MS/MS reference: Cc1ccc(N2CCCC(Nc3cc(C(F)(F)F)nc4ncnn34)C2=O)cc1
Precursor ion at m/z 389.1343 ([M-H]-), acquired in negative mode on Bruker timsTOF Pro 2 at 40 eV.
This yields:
106.066 6 C7H8N-
160.013 6
174.016 15
187.024 100 C6H2F3N4-
200.019 5 C6HF3N5-
201.029 13
202.035 41 C6H3F3N5-
214.041 5
215.046 4
226.034 5 C8H3F3N5-
240.051 16 C9H5F3N5-
241.058 31
254.066 13 C10H7F3N5-
348.094 6
361.139 23 C17H16F3N6-
389.135 42 C18H16F3N6O-
